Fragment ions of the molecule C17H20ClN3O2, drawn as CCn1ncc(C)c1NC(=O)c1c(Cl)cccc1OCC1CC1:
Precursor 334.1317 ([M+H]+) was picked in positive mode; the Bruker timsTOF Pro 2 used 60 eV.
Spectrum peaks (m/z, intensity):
154.990 100 C7H4ClO2+
145.066 4 C10H9O+
138.995 6 C7H4ClO+
131.050 4 C9H7O+
126.103 19 C6H12N3+
125.016 10 C7H6Cl+
124.052 15
115.055 4 C9H7+
111.000 4 C6H4Cl+
110.072 7 C5H8N3+
99.000 49 C5H4Cl+
98.072 27 C4H8N3+
97.064 8
96.057 10 C4H6N3+
81.046 6 C4H5N2+
72.985 5
CCS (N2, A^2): 177.1
